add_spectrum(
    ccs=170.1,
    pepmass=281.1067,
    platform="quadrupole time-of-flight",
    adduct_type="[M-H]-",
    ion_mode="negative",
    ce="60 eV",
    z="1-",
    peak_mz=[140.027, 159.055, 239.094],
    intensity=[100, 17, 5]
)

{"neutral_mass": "282.1135", "formula": "C14H19ClN2O2", "precursor_ion": "C14H18ClN2O2-", "groups": "amide; benzene ring; aryl chloride", "smiles": "C(NC(C)=O)(C(=O)Nc1ccc(C)c(Cl)c1)C(C)C", "name": "N-(3-chloro-4-methylphenyl)-2-acetamido-3-methylbutanamide"}
